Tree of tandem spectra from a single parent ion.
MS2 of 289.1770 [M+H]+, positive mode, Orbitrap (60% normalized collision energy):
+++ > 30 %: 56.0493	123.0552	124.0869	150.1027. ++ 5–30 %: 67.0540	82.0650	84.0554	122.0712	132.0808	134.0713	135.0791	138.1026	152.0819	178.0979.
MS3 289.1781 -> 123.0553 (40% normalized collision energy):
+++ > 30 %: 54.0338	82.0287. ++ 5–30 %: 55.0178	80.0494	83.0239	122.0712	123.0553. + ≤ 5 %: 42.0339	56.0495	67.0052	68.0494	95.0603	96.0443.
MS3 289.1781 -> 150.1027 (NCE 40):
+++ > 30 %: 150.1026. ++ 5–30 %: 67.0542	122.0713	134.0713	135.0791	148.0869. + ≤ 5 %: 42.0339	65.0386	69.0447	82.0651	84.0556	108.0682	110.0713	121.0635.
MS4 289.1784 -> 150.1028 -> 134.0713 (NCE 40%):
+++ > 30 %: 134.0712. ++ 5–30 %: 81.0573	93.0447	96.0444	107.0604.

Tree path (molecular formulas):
C14H21N6O+ -(C8H14N4)-> C6H7N2O+
C14H21N6O+ -(C6H9N3O)-> C8H12N3+ -(CH4)-> C7H8N3+
Question: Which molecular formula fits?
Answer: C14H20N6O
Question: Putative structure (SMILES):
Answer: COc1nc(C)cc(N2CCC(c3nncn3C)CC2)n1
